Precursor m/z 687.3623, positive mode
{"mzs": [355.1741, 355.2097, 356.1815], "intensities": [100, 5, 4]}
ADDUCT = [2M+Na]+
FORMULA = C17H24N4O3
INSTRUMENT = Bruker timsTOF Pro 2
COLLISION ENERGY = 60 eV
CCS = 256.1
